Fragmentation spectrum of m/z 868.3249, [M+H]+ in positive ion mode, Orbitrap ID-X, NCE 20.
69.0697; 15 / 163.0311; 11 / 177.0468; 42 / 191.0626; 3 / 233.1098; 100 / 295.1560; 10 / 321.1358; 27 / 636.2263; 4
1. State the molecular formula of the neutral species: C45H50ClN7O7S
2. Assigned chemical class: Organoheterocyclic compounds > Diazinanes > Piperazines
3. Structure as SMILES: CC1(C)CCC(CN2CCN(c3ccc(C(=O)NS(=O)(=O)c4ccc(NCC5CCOCC5)c([N+](=O)[O-])c4)c(Oc4cnc5[nH]ccc5c4)c3)CC2)=C(c2ccc(Cl)cc2)C1
4. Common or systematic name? Venetoclax
